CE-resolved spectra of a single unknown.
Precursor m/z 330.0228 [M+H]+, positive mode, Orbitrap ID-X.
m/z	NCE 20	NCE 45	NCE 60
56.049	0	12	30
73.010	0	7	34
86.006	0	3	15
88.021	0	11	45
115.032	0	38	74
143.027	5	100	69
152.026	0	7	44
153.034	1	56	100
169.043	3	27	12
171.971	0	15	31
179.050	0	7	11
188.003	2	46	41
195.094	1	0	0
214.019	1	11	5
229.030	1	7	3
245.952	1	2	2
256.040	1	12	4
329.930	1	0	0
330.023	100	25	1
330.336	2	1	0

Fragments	256.040 C11H12Cl2N3+; 214.019 C10H10Cl2N+; 188.003 C8H8Cl2N+; 171.971 C7H4Cl2N+; 169.043 C7H9N2OS+; 152.026 C8H7ClN+; 143.027 C5H7N2OS+; 115.032 C4H7N2S+
Formula	C13H13Cl2N3OS
Smiles	O=C1CSC(N2CCN(c3ccc(Cl)c(Cl)c3)CC2)=N1
